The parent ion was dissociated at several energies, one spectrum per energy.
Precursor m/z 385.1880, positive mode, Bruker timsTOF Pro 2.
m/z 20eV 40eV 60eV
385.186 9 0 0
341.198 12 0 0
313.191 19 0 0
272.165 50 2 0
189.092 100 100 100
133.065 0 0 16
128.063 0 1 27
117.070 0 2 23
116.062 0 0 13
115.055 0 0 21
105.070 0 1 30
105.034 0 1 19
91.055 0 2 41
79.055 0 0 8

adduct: [M+H]+
fragments: 341.198 C19H25N4O2+, 272.165 C17H22NO2+, 189.092 C12H13O2+, 133.065 C9H9O+, 128.063 C10H8+, 117.070 C9H9+, 116.062 C9H8+, 115.055 C9H7+
formula: C20H24N4O4
name: 1-{1-[4-(oxan-4-yl)benzoyl]piperidin-3-yl}-1H-1,2,3-triazole-4-carboxylic acid
smiles: O=C(O)c1cn(C2CCCN(C(=O)c3ccc(C4CCOCC4)cc3)C2)nn1
